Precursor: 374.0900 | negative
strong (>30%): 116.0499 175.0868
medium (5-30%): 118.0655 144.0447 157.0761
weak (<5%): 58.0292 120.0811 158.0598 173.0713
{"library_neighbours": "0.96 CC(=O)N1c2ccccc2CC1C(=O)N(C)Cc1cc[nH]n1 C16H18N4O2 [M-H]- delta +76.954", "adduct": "[M+Cl]-", "formula": "C18H17N3O4", "fragments": "175.0868 C10H11N2O-; 144.0447 C9H6NO-; 116.0499 C8H6N-", "smiles": "C(=O)(Nc1ccc2c(c1)OCO2)N1c2ccccc2CC1C(=O)NC", "instrument": "Orbitrap ID-X", "collision_energy": "NCE 60%"}
